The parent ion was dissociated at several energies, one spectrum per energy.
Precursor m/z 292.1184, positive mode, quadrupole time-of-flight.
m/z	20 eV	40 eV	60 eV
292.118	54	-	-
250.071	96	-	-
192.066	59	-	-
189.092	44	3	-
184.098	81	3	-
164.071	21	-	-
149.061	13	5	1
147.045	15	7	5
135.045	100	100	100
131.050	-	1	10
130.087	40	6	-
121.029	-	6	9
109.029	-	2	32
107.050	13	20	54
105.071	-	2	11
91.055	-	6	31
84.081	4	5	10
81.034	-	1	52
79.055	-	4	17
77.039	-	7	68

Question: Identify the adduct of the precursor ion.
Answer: [M+H]+
Question: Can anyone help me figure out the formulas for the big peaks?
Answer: 250.071 C12H12NO5+; 192.066 C10H10NO3+; 184.098 C9H14NO3+; 164.071 C9H10NO2+; 149.061 C9H9O2+; 147.045 C9H7O2+; 135.045 C8H7O2+; 130.087 C6H12NO2+
Question: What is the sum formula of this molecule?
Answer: C15H17NO5
Question: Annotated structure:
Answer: O=C(O)CN(CC1CC1)C(=O)C1COc2ccccc2O1
Question: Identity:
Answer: 2-[N-(cyclopropylmethyl)-1-(2,3-dihydro-1,4-benzodioxin-2-yl)formamido]acetic acid
